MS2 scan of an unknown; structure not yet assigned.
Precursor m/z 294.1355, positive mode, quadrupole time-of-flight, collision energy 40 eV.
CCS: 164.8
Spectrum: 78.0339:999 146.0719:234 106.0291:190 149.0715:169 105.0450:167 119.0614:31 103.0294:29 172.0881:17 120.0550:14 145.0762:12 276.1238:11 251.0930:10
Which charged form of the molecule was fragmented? [M+H]+. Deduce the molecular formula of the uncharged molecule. C16H15N5O. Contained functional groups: amide; aniline nitrogen; nitrile; pyridine; piperazine. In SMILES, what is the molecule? N#Cc1ccnc(N2CCN(C(=O)c3ccccn3)CC2)c1. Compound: 2-[4-(pyridine-2-carbonyl)piperazin-1-yl]pyridine-4-carbonitrile.
